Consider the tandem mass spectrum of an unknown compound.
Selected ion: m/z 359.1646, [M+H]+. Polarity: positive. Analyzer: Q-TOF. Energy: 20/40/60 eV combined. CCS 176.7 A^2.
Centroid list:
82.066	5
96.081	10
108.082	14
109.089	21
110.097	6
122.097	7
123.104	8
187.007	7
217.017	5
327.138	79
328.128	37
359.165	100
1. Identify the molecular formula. C16H26N2O5S
2. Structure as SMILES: C1CC(CCNC)CCN1S(=O)(=O)c1c(C)oc(C)c1C(=O)OC
3. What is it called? methyl 2,5-dimethyl-4-({4-[2-(methylamino)ethyl]piperidin-1-yl}sulfonyl)furan-3-carboxylate
